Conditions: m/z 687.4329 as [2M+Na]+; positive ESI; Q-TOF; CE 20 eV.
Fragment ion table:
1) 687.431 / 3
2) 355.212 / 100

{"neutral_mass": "332.2212", "formula": "C18H28N4O2", "rdbe": "7"}
